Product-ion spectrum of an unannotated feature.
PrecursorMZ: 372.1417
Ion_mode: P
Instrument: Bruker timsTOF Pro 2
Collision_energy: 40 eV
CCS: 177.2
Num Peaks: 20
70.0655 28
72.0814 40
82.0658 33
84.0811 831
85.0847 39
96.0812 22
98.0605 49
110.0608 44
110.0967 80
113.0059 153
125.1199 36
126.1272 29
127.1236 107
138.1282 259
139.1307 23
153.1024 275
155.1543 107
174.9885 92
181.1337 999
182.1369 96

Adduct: [M+H]+
Formula: C16H25N3O3S2
Smiles: CC1C(N2CCCC2)CCN1C(=O)NCc1ccc(S(C)(=O)=O)s1
Name: N-[(5-methanesulfonylthiophen-2-yl)methyl]-2'-methyl-[1,3'-bipyrrolidine]-1'-carboxamide
